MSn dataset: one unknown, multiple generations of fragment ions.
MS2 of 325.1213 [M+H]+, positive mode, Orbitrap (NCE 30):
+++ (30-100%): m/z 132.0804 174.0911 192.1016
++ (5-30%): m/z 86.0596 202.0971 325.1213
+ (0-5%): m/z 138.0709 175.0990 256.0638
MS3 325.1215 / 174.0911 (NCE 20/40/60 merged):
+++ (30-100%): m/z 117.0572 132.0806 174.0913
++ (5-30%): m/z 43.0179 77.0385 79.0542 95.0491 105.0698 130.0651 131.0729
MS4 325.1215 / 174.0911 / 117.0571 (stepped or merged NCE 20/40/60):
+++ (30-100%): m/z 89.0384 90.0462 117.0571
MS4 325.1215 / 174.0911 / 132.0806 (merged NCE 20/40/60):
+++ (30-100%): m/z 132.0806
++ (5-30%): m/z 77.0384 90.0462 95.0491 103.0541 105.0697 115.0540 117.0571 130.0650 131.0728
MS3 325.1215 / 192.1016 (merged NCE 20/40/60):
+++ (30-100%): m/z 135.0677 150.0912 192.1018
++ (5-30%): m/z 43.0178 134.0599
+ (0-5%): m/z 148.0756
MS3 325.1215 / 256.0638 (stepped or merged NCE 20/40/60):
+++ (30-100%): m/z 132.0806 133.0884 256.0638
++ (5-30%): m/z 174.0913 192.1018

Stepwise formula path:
C15H21N2O4S+, minus C4H9NO3S gives C11H12NO+, minus C3H5O gives C8H7N+
C15H21N2O4S+, minus C4H9NO3S gives C11H12NO+, minus C2H2O gives C9H10N+
1. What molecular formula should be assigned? C15H20N2O4S
2. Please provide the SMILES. CC(=O)N1CCc2cc(C)c(S(=O)(=O)N3CCOCC3)cc21
3. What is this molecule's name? 1-[5-METHYL-6-(MORPHOLINE-4-SULFONYL)-2,3-DIHYDRO-1H-INDOL-1-YL]ETHAN-1-ONE
